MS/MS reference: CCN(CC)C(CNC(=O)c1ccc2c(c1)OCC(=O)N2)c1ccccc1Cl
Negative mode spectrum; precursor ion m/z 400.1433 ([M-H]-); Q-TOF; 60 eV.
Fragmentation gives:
TALL [above 30% of base peak]: m/z 203.046 [C10H7N2O3-], 175.052 [C9H7N2O2-], 147.033
MEDIUM [5-30%]: m/z 119.037
SHORT [below 5%]: m/z 173.037, 161.047
